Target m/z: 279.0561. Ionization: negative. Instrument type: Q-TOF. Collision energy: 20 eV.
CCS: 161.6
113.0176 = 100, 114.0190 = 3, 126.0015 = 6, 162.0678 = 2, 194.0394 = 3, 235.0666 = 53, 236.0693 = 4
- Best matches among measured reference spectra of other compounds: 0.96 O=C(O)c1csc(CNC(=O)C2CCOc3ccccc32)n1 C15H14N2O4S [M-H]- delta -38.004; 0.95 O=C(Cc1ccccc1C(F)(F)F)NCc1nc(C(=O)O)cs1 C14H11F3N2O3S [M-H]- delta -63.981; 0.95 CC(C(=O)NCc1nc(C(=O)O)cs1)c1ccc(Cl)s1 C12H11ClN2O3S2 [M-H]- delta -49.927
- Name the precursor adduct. [M-H]-
- What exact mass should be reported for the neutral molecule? 280.0630
- Formula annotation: C11H12N4O3S
- Molecular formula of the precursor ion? C11H11N4O3S-
- Structure, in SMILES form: CC(C(=O)NCc1nc(C(=O)O)cs1)n1cccn1
- What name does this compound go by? 2-{[2-(1H-pyrazol-1-yl)propanamido]methyl}-1,3-thiazole-4-carboxylic acid
